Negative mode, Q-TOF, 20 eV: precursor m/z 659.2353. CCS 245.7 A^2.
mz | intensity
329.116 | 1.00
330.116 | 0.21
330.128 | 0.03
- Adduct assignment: [2M-H]-
- Give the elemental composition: C17H18N2O5
- Interpreted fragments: 329.116 C17H17N2O5-
